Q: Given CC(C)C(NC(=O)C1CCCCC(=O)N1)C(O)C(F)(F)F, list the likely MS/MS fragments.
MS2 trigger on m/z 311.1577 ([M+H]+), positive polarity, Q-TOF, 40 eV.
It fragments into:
(112.0765,100) (C6H10NO+); (84.0816,58) (C5H10N+); (172.0946,27) (C6H13F3NO+); (95.0499,20); (94.0659,18); (137.0586,17) (C8H9O2+); (117.0522,14) (C6H7F2+); (69.0708,8) (C5H9+); (182.0797,6) (C7H11F3NO+); (67.0549,6) (C5H7+); (77.0200,3); (97.0446,2)
